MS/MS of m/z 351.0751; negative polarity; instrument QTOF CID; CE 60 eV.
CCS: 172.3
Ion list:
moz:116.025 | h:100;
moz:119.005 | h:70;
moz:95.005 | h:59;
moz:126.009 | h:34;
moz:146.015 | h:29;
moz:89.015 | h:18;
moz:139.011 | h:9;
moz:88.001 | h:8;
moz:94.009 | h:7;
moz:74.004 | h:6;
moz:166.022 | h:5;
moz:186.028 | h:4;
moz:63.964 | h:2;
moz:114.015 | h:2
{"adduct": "[M-H]-", "formula": "C12H15F3N4O3S", "name": "2-methoxy-N-{[6-(trifluoromethyl)-[1,2,4]triazolo[4,3-a]pyridin-3-yl]methyl}propane-1-sulfonamide", "smiles": "COC(C)CS(=O)(=O)NCc1nnc2ccc(C(F)(F)F)cn12"}
